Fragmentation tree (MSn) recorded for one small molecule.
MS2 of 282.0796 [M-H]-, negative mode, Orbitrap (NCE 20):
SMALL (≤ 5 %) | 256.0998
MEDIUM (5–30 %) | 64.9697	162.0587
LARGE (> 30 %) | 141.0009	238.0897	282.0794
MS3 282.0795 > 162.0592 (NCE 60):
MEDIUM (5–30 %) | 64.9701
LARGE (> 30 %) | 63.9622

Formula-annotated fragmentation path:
C13H16NO4S- -(C7H4O2)-> C6H12NO2S-
Question: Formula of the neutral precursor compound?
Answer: C13H17NO4S
Question: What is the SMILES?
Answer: CC1CCCN(S(=O)(=O)c2ccc(C(=O)O)cc2)C1
